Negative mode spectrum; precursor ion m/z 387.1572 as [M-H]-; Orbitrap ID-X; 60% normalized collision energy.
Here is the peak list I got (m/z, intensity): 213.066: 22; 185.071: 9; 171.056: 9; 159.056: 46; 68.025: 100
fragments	213.066 C12H9N2O2-; 185.071 C11H9N2O-; 171.056 C10H7N2O-; 68.025 C2H2N3-
formula	C21H20N6O2
smiles	O=C(CCCc1nc(=O)c2ccccc2[nH]1)Nc1ccc(Cn2cncn2)cc1
